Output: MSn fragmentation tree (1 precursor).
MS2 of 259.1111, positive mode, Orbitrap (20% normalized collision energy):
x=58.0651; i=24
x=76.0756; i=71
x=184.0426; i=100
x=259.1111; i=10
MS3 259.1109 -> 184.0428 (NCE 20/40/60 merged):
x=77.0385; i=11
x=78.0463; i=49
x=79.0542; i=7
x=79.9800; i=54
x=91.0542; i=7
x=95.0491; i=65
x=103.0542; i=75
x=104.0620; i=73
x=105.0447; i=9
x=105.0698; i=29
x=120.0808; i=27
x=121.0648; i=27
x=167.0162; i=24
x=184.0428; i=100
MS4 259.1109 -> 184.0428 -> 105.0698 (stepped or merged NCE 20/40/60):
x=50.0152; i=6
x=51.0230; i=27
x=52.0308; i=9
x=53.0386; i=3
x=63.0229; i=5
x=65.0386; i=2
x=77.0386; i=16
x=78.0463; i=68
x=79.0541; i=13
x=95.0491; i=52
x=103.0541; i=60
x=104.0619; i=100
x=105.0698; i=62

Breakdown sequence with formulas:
C11H19N2O3S+ -(C3H9NO)-> C8H10NO2S+ -(HNO2S)-> C8H9+
{"adduct": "[M+H]+", "formula": "C11H18N2O3S", "smiles": "C(C)(NCC(C)O)c1cccc(S(N)(=O)=O)c1"}
